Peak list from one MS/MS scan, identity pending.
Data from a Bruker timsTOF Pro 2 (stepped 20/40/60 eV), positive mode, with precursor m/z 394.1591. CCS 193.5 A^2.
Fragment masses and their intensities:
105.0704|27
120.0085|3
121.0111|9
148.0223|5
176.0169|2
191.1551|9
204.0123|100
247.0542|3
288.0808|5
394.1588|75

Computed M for [M+H]+: 394.1591 - 1.0073 = 393.1518
The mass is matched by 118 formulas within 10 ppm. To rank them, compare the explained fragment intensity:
C19H24FN3O3S -1.1 ppm, 100%
C22H23N3O2S +1.8 ppm, 100%
C14H25ClFN7OS +1.1 ppm, 98%
C13H25FN7O2PS +1.6 ppm, 98%
C15H23N9S2 +0.1 ppm, 97%
Tie-break: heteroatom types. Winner C22H23N3O2S (+1.8 ppm, RDBE 13); runner-up C19H24FN3O3S needs more element kinds.
Fragment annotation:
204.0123 C10H6NO2S+, loss of C12H18N2
191.1551 C12H19N2+, loss of C10H5NO2S
148.0223 C8H6NS+, loss of C14H18N2O2
105.0704 C8H9+, loss of C14H15N3O2S
Matched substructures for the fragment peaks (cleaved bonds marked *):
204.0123 *C(=O)c1ccc(-c2cccs2)[nH]c1=O
191.1551 *N1CCN(Cc2ccccc2C)CC1
105.0704 *Cc1ccccc1C
Result: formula C22H23N3O2S, SMILES c1(-c2cccs2)ccc(C(=O)N2CCN(Cc3ccccc3C)CC2)c(=O)[nH]1
